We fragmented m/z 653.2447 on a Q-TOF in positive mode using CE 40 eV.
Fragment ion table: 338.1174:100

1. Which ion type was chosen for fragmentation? [2M+Na]+
2. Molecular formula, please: C18H18FNO3
3. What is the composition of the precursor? C36H36F2N2NaO6+
